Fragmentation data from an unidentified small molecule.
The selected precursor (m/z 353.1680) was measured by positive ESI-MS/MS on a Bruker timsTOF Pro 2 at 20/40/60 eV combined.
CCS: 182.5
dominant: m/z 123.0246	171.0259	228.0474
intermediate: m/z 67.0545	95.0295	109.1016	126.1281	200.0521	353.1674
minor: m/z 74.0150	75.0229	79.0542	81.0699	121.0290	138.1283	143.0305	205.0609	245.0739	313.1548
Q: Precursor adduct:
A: [M+H-H2O]+
Q: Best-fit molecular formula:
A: C18H24F2N2O4
Q: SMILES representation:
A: O=C(CNC(=O)c1ccccc1OC(F)F)NCC1(O)CCCCCC1
